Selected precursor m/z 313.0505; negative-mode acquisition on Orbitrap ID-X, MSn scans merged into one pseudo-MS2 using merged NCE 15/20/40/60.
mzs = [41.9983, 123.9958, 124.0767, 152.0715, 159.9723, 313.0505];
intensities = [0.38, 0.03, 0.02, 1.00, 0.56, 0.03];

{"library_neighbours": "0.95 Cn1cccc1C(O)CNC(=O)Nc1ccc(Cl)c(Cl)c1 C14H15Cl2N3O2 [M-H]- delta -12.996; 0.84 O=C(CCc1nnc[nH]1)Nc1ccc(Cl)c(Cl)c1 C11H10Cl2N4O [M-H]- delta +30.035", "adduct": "[M-H]-", "candidate_formulas": "C20H10O4 (-0.4 ppm), C10H8F2N6O4 (+0.9 ppm), C8H10F4N6OS (+1.5 ppm), C14H16Cl2N2O2 (-3.5 ppm); 42 CHNOPSFCl formulas within 5 ppm", "formula": "C14H16Cl2N2O2", "groups": "amide; benzene ring; aryl chloride", "smiles": "C1CCCC(C(=O)Nc2ccc(Cl)c(Cl)c2)C1C(N)=O", "name": "Lu AF21934"}
